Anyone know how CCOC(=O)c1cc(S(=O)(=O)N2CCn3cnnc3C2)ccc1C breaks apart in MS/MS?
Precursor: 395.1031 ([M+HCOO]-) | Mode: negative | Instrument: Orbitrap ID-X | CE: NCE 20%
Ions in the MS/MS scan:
strong (>30%): 44.9977
medium (5-30%): 126.0303 349.0969
